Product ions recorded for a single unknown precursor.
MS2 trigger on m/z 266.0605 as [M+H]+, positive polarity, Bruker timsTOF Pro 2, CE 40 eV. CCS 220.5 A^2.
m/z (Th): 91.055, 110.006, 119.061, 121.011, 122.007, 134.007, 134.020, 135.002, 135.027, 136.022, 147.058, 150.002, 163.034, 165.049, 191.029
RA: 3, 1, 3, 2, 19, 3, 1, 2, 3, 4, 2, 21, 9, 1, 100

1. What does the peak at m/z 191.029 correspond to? C9H7N2OS+
2. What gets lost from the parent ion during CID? C2H5NO2 (glycine) to 191.029
3. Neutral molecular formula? C11H11N3O3S
4. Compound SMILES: Cn1cc(C(=O)NCC(=O)O)c(-c2cccs2)n1
